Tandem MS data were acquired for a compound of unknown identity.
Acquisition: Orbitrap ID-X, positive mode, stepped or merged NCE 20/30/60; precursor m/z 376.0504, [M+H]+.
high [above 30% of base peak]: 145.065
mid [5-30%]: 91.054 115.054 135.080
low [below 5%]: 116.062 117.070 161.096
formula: C19H15Cl2NO3
groups: lactam; ketone; alcohol; benzene ring; aryl chloride
smiles: O=C(CC1(O)C(=O)Nc2c(Cl)ccc(Cl)c21)c1ccc(C2CC2)cc1
